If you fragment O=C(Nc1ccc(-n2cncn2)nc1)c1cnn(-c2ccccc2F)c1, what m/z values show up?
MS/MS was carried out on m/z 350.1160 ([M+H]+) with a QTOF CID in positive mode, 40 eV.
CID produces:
m/z 135.0672, Int. 248 / m/z 136.0513, Int. 97 / m/z 161.0467, Int. 188 / m/z 162.0385, Int. 68
m/z 185.0466, Int. 66 [C9H5N4O+] / m/z 189.0464, Int. 739 [C10H6FN2O+] / m/z 281.0840, Int. 476 [C15H10FN4O+] / m/z 323.1059, Int. 999
